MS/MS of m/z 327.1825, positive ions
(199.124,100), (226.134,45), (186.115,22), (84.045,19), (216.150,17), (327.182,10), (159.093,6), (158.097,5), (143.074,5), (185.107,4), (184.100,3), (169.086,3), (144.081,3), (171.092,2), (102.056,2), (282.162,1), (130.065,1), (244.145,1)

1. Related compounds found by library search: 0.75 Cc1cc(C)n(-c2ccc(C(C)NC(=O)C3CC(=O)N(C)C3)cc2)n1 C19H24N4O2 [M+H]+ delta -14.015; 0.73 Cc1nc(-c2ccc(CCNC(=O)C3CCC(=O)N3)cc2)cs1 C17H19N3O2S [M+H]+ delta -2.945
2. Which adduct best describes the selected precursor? [M+H]+
3. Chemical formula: C18H22N4O2
4. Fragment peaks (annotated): 226.134 C14H16N3+; 216.150 C13H18N3+; 199.124 C13H15N2+; 186.115 C12H14N2+; 159.093 C10H11N2+; 158.097 C11H12N+; 143.074 C10H9N+; 84.045 C4H6NO+
5. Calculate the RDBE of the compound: 10
6. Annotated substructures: amide; lactam; benzene ring; pyrazole
7. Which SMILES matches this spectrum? Cc1cc(C)n(-c2ccc(CCNC(=O)C3CCC(=O)N3)cc2)n1
8. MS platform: Bruker timsTOF Pro 2
9. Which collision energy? 40 eV
10. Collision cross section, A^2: 171.7
